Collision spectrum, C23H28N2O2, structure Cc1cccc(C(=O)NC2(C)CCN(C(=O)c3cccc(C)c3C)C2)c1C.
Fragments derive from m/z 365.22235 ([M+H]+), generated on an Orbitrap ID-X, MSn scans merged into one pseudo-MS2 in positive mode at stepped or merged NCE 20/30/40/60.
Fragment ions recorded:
51.02296: 9%, 53.03861: 3%, 77.03857: 25%, 79.05417: 29%, 84.08059: 9%,
95.04914: 23%, 103.05423: 20%, 105.06973: 48%, 123.08028: 9%, 133.06466: 100%,
234.14925: 3%, 365.22275: 8%
